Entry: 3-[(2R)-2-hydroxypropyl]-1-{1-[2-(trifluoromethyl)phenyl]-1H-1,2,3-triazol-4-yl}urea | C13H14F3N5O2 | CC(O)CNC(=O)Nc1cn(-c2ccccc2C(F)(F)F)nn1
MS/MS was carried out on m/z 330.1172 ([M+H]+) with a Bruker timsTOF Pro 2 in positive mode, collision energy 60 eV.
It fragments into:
major at m/z 154.047; 127.036 [C7H5F2+].
moderate at m/z 181.058; 179.043; 172.037; 152.031; 145.027 [C7H4F3+]; 134.040; 131.061; 116.050; 107.030.
minor at m/z 207.037; 161.051.
CCS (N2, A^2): 169.8
